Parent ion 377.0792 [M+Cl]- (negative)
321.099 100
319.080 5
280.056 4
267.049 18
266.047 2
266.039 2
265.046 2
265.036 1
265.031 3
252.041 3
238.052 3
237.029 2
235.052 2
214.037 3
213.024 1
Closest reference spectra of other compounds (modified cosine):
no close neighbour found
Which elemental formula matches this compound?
C15H14F4N4O
Elemental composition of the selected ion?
C15H14ClF4N4O-
Identify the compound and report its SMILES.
O=C(c1cc(C(F)(F)F)ccc1F)N1CCCCC1c1nc[nH]n1
Instrument:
Bruker timsTOF Pro 2
Energy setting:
20/40/60 eV combined
Collision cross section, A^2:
258.2
